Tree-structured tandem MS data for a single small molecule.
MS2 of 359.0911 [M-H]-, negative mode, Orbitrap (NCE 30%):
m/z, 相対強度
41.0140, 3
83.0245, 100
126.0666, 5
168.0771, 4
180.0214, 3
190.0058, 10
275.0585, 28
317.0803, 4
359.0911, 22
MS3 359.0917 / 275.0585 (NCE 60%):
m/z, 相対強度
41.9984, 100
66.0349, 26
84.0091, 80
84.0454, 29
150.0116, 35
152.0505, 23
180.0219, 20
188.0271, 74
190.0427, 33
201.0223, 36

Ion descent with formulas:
C17H16ClN4O3-, minus C3H4N2O gives C14H12ClN2O2-
Formula:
C17H17ClN4O3
Suggested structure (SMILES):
C1C(c2noc(C)n2)OCCN1C(=O)Cc1c[nH]c2ccc(Cl)cc12
